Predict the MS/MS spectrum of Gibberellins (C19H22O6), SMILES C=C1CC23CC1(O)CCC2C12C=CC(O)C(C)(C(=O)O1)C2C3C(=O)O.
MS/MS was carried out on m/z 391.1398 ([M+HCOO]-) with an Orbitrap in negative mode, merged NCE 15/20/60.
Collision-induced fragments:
strong (>30%): 143.0858 [C11H11-] 345.1331 [C19H21O6-]
medium (5-30%): 71.0497 [C4H7O-] 221.1330 [C17H17-] 227.1063 [C15H15O2-] 239.1428 [C17H19O-]
